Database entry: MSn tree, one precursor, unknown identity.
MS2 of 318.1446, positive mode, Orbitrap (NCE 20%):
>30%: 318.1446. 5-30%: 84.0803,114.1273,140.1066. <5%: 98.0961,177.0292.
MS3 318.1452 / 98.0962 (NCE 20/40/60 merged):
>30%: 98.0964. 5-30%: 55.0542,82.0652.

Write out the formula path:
C14H22F2N3OS+, minus C8H10F2N2OS gives C6H12N+
Which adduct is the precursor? [M+H]+
Determine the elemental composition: C14H21F2N3OS
What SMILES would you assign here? n1c(CC(=O)N2CCCC(C)C2C)csc1NCC(F)F
